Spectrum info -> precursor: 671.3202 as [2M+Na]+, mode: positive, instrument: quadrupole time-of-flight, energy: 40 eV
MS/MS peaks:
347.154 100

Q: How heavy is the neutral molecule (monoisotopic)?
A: 324.1649
Q: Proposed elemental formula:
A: C17H22F2N2O2
